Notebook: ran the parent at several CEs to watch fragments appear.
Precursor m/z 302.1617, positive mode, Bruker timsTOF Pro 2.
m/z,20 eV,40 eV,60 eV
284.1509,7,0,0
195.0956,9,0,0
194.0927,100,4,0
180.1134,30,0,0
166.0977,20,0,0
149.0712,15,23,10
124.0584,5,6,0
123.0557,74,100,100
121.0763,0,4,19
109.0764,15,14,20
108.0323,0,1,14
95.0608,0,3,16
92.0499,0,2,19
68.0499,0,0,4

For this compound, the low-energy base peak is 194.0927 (C9H12N3O2+) and the high-energy base peak is 123.0557 (C6H7N2O+).
Precursor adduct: [M+H]+
Which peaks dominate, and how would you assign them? 194.0927 C9H12N3O2+; 180.1134 C9H14N3O+; 166.0977 C8H12N3O+; 149.0712 C8H9N2O+; 123.0557 C6H7N2O+; 121.0763 C7H9N2+; 109.0764 C6H9N2+; 95.0608 C5H7N2+
Determine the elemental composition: C15H19N5O2
2D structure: N(C)(CC(=O)Nc1cc(C)ccn1)C(=O)c1cn[nH]c1CC
Identified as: 2-[1-(5-ethyl-1H-pyrazol-4-yl)-N-methylformamido]-N-(4-methylpyridin-2-yl)acetamide
